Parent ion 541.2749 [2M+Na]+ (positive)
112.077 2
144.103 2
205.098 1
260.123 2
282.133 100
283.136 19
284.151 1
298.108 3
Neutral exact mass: 259.1433. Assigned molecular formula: C13H17N5O. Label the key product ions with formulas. 282.133 C13H17N5NaO+. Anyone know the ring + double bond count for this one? 8. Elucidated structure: CC(C)n1ncnc1NC(=O)CCc1ccncc1. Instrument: Bruker timsTOF Pro 2. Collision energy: 20/40/60 eV combined. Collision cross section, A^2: 227.1.
